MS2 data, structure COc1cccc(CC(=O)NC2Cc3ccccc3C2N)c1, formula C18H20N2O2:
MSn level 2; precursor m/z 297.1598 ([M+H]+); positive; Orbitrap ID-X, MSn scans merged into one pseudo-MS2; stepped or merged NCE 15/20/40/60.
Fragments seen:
High: 132.081, 280.133. Mid: 78.046, 89.039, 90.046, 91.054, 115.054, 117.057, 121.065, 130.065. Low: 63.023, 65.039, 105.070, 131.073.
